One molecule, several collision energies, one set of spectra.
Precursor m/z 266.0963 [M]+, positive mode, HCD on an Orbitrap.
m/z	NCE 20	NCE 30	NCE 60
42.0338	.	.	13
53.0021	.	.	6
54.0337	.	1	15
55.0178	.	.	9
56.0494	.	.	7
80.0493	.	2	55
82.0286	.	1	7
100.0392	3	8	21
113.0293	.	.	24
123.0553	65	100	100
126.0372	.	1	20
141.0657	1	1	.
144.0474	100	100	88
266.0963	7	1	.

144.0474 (C6H10NOS+) rules the low-energy spectrum, and 123.0553 (C6H7N2O+) rules the high-energy one.
Which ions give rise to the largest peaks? 144.0474 C6H10NOS+, 126.0372 C6H8NS+, 123.0553 C6H7N2O+, 113.0293 C5H7NS+
Best-fit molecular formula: C12H16N3O2S+
Likely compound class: Organoheterocyclic compounds > Diazines > Pyrimidines and pyrimidine derivatives
Structure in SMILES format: Cc1ncc(C[n+]2csc(CCO)c2C)c(=O)[nH]1
Identify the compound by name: Oxythiamine
